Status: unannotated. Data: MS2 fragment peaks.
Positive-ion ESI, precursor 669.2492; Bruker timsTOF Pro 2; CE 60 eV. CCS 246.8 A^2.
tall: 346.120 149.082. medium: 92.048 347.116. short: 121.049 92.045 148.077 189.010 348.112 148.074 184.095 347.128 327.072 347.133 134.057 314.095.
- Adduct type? [2M+Na]+
- Neutral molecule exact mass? 323.1304
- Formula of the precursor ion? C30H42N6NaO6S2+
- For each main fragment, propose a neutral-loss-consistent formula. 346.120 C15H21N3NaO3S+, 189.010 C7H6N2NaOS+, 92.048 C4H7NNa+
- formula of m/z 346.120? C15H21N3NaO3S+
- Which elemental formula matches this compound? C15H21N3O3S
- How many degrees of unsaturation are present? 7
- Functional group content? amide; thioether; pyridine; pyrrolidine
- Proposed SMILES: CON(C)C(=O)c1cccnc1SC(C)C(=O)N1CCCC1
